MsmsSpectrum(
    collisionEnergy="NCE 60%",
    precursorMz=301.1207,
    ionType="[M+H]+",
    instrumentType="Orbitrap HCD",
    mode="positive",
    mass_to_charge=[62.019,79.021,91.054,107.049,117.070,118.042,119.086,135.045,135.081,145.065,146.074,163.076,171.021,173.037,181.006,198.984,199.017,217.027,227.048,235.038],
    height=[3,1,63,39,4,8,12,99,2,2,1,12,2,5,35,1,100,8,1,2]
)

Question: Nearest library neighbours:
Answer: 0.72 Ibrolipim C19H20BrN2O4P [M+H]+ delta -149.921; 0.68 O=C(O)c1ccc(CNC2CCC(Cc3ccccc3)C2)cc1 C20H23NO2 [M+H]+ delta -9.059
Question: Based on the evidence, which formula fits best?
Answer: C14H21O5P
Question: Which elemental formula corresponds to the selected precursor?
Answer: C14H22O5P+
Question: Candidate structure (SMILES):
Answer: CCOC(=O)c1ccc(CP(=O)(OCC)OCC)cc1
